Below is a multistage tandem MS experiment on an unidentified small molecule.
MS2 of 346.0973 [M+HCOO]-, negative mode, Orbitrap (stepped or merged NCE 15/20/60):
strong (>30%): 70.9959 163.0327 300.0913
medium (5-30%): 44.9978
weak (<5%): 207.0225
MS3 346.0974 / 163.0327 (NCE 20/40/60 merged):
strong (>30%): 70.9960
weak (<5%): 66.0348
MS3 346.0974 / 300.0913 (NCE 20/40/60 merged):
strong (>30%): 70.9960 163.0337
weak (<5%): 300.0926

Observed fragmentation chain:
C15H16N5O3S-, minus C7H9N3O3 gives C8H7N2S-
C15H16N5O3S-, minus CH2O2 gives C14H14N5OS-
1. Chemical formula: C14H15N5OS
2. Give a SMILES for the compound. Cc1nc(-n2cccc2)sc1C(=O)NCCn1cccn1
3. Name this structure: 4-methyl-N-[2-(1H-pyrazol-1-yl)ethyl]-2-(1H-pyrrol-1-yl)-1,3-thiazole-5-carboxamide
